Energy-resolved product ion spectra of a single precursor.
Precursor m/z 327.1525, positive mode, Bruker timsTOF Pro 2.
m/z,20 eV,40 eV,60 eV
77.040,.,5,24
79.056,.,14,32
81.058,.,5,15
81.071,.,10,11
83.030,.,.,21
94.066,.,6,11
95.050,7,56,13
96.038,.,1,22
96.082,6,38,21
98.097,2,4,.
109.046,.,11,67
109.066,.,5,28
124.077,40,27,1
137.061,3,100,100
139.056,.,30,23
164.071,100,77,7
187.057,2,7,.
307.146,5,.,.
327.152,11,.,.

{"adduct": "[M+H]+", "fragments": "96.082 C6H10N+; 81.071 C6H9+; 81.058 C5H7N+", "formula": "C16H20F2N2O3", "smiles": "C=C1CCN(C(=O)NCc2cc(OC)ccc2OC(F)F)CC1"}
